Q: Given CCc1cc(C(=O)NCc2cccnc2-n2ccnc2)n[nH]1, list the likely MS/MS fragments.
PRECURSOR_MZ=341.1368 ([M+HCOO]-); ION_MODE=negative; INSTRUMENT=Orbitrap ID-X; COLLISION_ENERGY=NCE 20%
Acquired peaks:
Abundant (>30%): [295.132 [C15H15N6O-]]
Less abundant (5-30%): [67.030 [C3H3N2-], 227.095 [C12H11N4O-]]
Low abundance (<5%): [120.057 [C6H6N3-]]
